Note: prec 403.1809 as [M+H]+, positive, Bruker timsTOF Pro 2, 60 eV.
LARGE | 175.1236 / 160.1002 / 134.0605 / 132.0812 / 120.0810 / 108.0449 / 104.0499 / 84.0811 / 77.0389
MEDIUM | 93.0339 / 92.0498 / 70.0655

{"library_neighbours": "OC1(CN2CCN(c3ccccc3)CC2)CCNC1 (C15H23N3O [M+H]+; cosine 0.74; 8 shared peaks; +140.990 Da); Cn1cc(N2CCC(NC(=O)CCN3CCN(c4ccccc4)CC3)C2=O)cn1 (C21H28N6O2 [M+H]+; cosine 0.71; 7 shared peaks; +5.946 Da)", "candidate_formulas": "C20H24ClFN6 (+0.3 ppm), C20H26N4O3S (+2.6 ppm), C15H24F2N8OS (-6.4 ppm), C21H29ClF2O3 (-9.2 ppm); 121 CHNOPSFCl formulas within 10 ppm", "formula": "C20H26N4O3S", "precursor_ion": "C20H27N4O3S+", "name": "N-(4-{[2-(4-phenylpiperazin-1-yl)ethyl]sulfamoyl}phenyl)acetamide", "smiles": "CC(=O)Nc1ccc(S(=O)(=O)NCCN2CCN(c3ccccc3)CC2)cc1"}
